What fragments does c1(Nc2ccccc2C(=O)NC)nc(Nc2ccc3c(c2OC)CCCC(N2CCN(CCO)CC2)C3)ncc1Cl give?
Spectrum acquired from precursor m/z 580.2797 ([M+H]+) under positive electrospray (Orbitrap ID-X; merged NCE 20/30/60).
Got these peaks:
Peak m/z,Int.,Ion
157.0646,4,C11H9O+
353.1399,100,C22H17N4O+
368.1272,6,C19H19ClN5O+
369.1349,6,C22H17N4O2+
387.1011,2,C22H16ClN4O+
419.1272,53,C23H20ClN4O2+
450.1693,39,C24H25ClN5O2+
580.2796,8,C30H39ClN7O3+
